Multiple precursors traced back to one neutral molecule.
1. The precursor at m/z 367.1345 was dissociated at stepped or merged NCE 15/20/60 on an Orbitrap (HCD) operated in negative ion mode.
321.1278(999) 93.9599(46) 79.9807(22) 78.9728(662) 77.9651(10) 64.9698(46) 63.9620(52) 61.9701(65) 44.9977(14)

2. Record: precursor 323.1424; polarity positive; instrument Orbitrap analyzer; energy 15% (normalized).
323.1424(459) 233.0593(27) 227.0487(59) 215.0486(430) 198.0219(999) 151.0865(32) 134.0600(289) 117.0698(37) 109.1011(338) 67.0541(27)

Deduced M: 322.1363 from 367.1345 as [M+HCOO]-; 322.1351 from 323.1424 as [M+H]+.
Q: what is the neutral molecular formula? C16H22N2O3S
What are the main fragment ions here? from the [M+HCOO]- precursor, 321.1278 C16H21N2O3S-, 78.9728 HNO2S-, 64.9698 HO2S-, 63.9620 O2S-, 61.9701 NOS-
Top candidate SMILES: NS(=O)(=O)Cc1cccc(C(=O)NC2CC23CCCCC3)c1
